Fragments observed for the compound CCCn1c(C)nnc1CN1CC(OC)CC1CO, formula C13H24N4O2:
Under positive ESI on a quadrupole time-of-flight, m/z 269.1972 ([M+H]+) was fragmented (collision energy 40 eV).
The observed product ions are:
# Dominant, above 30% of base peak
144.103 [C7H14NO2+]
# Intermediate, 5-30%
82.066 [C5H8N+],84.056 [C3H6N3+],86.061 [C4H8NO+],112.077 [C6H10NO+],126.104 [C6H12N3+]
# Minor, below 5%
84.081 [C5H10N+],114.092 [C6H12NO+]
